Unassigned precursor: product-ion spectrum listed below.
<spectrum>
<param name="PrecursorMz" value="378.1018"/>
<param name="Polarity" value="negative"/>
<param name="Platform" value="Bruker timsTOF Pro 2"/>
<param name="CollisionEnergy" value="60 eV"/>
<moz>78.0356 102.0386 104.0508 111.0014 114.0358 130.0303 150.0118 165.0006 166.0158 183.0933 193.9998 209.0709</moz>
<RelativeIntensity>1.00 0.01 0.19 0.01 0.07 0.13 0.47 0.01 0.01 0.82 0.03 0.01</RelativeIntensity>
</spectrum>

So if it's [M-H]-, the molecule itself is 378.1018 + 1.0073 = 379.1091 Da.
Of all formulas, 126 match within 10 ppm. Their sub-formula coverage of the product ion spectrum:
C18H21NO6S +0.3 ppm, 100%
C16H15F2N5O4 -0.4 ppm, 100%
C21H18ClN3O2 +0.8 ppm, 100%
Coverage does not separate C21H18ClN3O2 from C18H21NO6S; the formula is C21H18ClN3O2 (+0.8 ppm, RDBE 14).
Candidate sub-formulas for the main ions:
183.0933 C12H11N2-, loss of C9H6ClNO2
150.0118 C8H5ClN-, loss of C13H12N2O2
130.0303 C8H4NO-, loss of C13H13ClN2O
104.0508 C7H6N-, loss of C14H11ClN2O2
78.0356 C5H4N-, loss of C16H13ClN2O2
Each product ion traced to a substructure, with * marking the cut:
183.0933 *Nc1ccc(Cc2ccncc2)cc1
104.0508 *Cc1ccc(N*)cc1
78.0356 *c1ccncc1
Confirmed: O=C(CNC(=O)c1cccc(Cl)c1)Nc1ccc(Cc2ccncc2)cc1 (C21H18ClN3O2).
